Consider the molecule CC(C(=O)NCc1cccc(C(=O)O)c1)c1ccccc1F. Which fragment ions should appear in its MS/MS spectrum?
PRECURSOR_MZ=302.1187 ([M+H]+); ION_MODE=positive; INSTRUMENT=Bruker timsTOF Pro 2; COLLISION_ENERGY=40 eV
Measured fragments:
77.039 / 8%, 79.055 / 7% "C6H7+", 107.049 / 6% "C7H7O+", 123.061 / 22% "C8H8F+", 124.075 / 6% "C7H10NO+", 134.061 / 9% "C8H8NO+", 135.045 / 100%, 178.078 / 5%, 193.101 / 4%, 198.084 / 5%, 213.108 / 10%, 284.109 / 4% "C17H15FNO2+"
CCS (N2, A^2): 170.5
